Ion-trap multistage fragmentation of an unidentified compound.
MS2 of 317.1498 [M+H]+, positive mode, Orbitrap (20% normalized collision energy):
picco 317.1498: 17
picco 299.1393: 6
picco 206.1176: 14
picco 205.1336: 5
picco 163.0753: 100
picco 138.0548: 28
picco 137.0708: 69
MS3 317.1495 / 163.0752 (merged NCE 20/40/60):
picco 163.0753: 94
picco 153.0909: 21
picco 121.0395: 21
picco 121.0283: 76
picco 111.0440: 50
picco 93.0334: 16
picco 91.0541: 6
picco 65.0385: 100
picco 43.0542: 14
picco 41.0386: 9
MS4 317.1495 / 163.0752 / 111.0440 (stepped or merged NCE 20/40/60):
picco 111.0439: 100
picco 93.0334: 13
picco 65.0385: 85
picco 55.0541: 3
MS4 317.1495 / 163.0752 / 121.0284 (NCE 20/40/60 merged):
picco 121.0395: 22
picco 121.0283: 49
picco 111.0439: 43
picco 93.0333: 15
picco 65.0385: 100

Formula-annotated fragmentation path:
C17H21N2O4+, minus C7H10N2O2 gives C10H11O2+, minus C4H4 gives C6H7O2+
C17H21N2O4+, minus C7H10N2O2 gives C10H11O2+, minus C3H6 gives C7H5O2+
FORMULA	C17H20N2O4
SMILES	c1(OCCC)cccc(C(=O)NCCNC(=O)c2ccco2)c1
